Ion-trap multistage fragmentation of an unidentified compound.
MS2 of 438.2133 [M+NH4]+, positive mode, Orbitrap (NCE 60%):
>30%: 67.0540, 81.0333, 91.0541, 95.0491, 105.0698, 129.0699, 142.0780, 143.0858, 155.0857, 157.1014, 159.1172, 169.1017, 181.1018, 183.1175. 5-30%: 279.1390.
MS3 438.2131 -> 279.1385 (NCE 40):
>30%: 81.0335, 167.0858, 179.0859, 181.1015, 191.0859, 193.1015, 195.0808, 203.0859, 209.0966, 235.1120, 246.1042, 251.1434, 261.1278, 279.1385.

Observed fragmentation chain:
C22H32NO8+ -(C3H13NO6)-> C19H19O2+
Which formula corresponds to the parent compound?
C22H28O8
What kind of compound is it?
Gamma butyrolactones
What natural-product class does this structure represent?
Terpenoids / Diterpenoids / Colensane and Clerodane diterpenoids
What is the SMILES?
CC(=O)OCC12C(O)CC(C)C3(CC(c4ccoc4)OC3=O)C1CC(O)CC21CO1
Putative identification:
Teumarin
